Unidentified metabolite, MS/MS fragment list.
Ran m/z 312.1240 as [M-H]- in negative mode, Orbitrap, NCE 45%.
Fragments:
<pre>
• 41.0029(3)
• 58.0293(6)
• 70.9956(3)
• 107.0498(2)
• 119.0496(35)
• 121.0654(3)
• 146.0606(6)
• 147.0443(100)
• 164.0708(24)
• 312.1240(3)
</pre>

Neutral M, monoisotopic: 313.1314. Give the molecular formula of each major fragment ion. 164.0708 C9H10NO2-, 147.0443 C9H7O2-, 146.0606 C9H8NO-, 119.0496 C8H7O-, 58.0293 C2H4NO-. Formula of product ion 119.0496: C8H7O-. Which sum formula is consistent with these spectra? C18H19NO4. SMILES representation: O=C(NCCc1ccc2c(c1)OCO2)c1ccccc1CCO.
